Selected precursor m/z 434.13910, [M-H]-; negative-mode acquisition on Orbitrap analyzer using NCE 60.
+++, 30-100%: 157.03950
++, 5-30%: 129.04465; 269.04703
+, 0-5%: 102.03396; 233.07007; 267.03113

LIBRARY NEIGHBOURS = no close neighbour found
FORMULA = C23H22ClN5O2
PRECURSOR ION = C23H21ClN5O2-
GROUPS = amide; benzene ring; indole; pyrazole; aryl chloride
SMILES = Cc1nn(C)c(C)c1CNC(=O)c1[nH]c2ccccc2c1NC(=O)c1ccc(Cl)cc1
